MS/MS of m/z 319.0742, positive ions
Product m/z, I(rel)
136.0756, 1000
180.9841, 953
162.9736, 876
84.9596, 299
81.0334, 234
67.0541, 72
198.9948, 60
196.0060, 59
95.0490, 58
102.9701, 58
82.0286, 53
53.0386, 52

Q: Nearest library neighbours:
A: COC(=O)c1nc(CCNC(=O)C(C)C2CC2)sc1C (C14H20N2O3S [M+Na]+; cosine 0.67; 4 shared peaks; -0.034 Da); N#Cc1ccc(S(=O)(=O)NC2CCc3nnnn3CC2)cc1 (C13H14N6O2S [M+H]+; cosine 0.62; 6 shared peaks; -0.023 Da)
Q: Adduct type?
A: [M+H-H2O]+
Q: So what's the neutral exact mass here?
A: 336.0780
Q: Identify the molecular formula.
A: C15H16N2O5S
Q: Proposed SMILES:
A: Cc1cc(C2CCCN2S(=O)(=O)c2ccccc2C(=O)O)on1
Q: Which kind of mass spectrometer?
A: Orbitrap ID-X
Q: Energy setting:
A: NCE 30%
